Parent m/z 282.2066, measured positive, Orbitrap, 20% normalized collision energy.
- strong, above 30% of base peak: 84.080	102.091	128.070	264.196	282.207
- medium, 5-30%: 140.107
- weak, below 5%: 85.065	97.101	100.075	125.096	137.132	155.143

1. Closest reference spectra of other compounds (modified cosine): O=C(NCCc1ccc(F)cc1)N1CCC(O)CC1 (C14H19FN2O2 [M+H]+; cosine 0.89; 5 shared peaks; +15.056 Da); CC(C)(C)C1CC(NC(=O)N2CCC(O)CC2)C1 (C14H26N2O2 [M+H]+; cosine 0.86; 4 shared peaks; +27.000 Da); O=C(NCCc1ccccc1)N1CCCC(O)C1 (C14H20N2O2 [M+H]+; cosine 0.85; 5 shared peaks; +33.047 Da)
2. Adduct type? [M+H]+
3. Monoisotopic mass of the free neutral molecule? 281.1991
4. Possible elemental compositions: C16H27NO3 (+0.8 ppm), C14H29F2NS (+1.6 ppm), C9H27N7OS (-1.6 ppm); 6 CHNOPSFCl formulas within 5 ppm
5. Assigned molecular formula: C16H27NO3
6. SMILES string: CC=CCCCCC(=O)C(C)C(=O)N1CCCC1CO
7. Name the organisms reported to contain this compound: Penicillium citrinum
